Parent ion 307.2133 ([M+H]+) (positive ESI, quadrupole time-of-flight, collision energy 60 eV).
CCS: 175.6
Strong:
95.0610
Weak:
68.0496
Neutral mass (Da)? 306.2056
Empirical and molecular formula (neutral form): C16H26N4O2
Peak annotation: 95.0610 C5H7N2+
Rings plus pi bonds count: 6
Functional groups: amide; alcohol; tertiary amine; pyrazole
Elucidated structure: Cn1cc(CN2CCCN(C(=O)C3CC(C)(O)C3)CC2)cn1
What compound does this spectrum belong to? 1-methyl-3-{4-[(1-methyl-1H-pyrazol-4-yl)methyl]-1,4-diazepane-1-carbonyl}cyclobutan-1-ol
